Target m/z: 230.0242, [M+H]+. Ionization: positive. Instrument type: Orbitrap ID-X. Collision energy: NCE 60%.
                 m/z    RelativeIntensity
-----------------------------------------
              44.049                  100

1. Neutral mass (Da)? 229.0174
2. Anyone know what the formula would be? C9H9Cl2N3
3. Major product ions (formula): 44.049 C2H6N+
4. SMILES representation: Clc1cccc(Cl)c1NC1=NCCN1
5. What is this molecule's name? clonidine
